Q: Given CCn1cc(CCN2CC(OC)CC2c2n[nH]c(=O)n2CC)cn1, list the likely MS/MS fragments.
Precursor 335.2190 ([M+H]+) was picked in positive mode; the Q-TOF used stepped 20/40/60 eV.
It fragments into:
productMz: [95.0606, 123.0921, 190.1341, 222.1610, 335.2201]
rel_int: [22, 56, 3, 100, 9]
